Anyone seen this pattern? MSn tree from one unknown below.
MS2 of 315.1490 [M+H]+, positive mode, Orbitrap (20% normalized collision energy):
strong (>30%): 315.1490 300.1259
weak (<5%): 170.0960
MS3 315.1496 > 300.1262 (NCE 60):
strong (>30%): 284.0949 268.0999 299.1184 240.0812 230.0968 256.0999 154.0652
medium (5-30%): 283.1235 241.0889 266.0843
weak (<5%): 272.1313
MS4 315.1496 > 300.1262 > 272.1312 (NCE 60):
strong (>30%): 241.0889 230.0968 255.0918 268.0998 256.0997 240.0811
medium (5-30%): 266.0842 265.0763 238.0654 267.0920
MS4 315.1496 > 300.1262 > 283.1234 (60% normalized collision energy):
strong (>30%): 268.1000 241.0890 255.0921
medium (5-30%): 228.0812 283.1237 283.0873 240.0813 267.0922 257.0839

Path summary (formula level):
C21H19N2O+ -(CH3)-> C20H16N2O+ -(CO)-> C19H16N2+
C21H19N2O+ -(CH3)-> C20H16N2O+ -(HO)-> C20H15N2+
Formula:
C21H18N2O
What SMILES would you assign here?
CN(C)c1ccc(C=C2C(=O)Nc3ccccc32)c2ccccc12
Which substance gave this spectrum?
MAZ51
